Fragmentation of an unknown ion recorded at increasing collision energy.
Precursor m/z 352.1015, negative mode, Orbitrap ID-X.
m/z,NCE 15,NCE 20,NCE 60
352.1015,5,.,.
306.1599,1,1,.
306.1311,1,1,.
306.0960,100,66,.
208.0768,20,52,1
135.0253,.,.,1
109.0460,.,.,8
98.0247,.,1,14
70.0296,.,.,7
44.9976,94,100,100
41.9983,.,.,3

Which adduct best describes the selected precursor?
[M+HCOO]-
Fragment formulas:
306.0960 C16H17FNO2S-, 98.0247 C4H4NO2-
Write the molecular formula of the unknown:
C16H18FNO2S
Predicted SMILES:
CC(O)(CNC(=O)Cc1ccc(F)cc1)Cc1ccsc1
